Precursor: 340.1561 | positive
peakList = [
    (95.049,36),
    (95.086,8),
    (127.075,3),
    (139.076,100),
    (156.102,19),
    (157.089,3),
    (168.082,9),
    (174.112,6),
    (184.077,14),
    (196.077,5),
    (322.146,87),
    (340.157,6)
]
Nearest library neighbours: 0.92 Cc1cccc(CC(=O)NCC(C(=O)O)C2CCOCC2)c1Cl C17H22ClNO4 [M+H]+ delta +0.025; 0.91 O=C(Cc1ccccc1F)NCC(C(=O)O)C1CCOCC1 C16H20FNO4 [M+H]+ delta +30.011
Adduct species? [M+H]+
Anyone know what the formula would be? C17H22FNO5
NEUTRAL_LOSSES: H2O (water) to 322.146
Unsaturation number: 7
Functional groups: carboxylic acid, amide, methoxy, benzene ring, aryl fluoride
What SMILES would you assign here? Fc1cc(CC(=O)NCC(C(=O)O)C2CCOCC2)ccc1OC
MS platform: Bruker timsTOF Pro 2
CE: 20 eV
Collision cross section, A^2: 176.8
